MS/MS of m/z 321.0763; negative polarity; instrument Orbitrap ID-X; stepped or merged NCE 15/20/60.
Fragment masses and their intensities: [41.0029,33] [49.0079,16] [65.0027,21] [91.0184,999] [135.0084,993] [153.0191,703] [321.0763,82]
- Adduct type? [M-H]-
- What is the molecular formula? C19H14O5
- Write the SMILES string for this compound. O=C(COC(=O)c1ccc(O)cc1O)c1ccc2ccccc2c1
